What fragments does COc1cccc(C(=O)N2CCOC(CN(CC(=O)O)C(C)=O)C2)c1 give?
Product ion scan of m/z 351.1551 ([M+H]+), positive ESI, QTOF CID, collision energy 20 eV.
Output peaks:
{"mass_to_charge": [114.0556, 135.0448, 171.1137, 178.0877, 199.1088, 220.0978, 234.1131, 263.1394, 305.1496, 309.1448, 333.1459, 351.1558], "rel": [4, 27, 10, 3, 15, 4, 8, 22, 4, 100, 10, 51], "annotation": ["C5H8NO2+", "C8H7O2+", "C8H15N2O2+", "C10H12NO2+", "C9H15N2O3+", "C12H14NO3+", "C13H16NO3+", "C14H19N2O3+", "C16H21N2O4+", "C15H21N2O5+", "C17H21N2O5+", "C17H23N2O6+"]}
CCS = 180.9
